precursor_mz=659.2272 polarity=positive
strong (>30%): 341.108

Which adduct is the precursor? [2M+Na]+. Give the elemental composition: C14H17F3N2O3. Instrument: Bruker timsTOF Pro 2. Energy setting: 20 eV. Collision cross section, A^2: 237.8.
